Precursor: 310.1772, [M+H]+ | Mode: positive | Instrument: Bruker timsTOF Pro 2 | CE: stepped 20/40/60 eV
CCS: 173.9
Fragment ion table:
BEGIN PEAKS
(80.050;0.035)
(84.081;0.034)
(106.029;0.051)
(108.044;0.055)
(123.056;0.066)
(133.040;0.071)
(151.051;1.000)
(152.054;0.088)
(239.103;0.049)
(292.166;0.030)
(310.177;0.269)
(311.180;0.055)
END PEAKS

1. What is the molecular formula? C15H23N3O4
2. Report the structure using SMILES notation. C1N(C(=O)c2cc(C(N)=O)cn2C)CC(COC)OC1(C)C
